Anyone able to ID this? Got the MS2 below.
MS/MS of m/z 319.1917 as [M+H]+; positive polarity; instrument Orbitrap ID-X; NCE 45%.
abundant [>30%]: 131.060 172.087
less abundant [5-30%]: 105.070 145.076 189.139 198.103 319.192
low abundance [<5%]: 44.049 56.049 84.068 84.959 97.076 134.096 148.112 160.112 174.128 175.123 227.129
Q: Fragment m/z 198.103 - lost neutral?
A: C8H11N
Q: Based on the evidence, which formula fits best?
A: C20H22N4
Q: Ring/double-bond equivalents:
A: 12
Q: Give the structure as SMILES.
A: c1ccc(CCN2CCN(c3ncnc4ccccc34)CC2)cc1
